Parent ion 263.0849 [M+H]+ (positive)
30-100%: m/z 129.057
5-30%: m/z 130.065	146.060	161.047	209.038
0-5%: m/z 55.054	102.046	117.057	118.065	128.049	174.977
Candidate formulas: C13H14N2O2S (+0.1 ppm), C8H17F2O5P (-2.1 ppm), C11H16FO4P (+2.3 ppm), C21H10 (-2.4 ppm), C9H17ClF2O4 (-2.7 ppm); 16 CHNOPSFCl formulas within 5 ppm. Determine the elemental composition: C13H14N2O2S. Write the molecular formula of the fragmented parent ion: C13H15N2O2S+. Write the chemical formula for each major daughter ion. 209.038 C9H9N2O2S+, 130.065 C9H8N+, 129.057 C9H7N+. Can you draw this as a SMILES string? O=S(=O)(NCC1CC1)c1ccc2ncccc2c1. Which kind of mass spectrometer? Orbitrap ID-X. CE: NCE 60%.
